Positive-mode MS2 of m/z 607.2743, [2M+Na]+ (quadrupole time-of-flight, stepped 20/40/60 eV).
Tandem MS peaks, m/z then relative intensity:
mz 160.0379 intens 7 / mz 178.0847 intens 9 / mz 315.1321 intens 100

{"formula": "C15H20N2O4", "smiles": "Cc1cccc(C(=O)N(CCC(=O)O)CC2CCCO2)n1", "name": "3-[1-(6-methylpyridin-2-yl)-N-[(oxolan-2-yl)methyl]formamido]propanoic acid"}
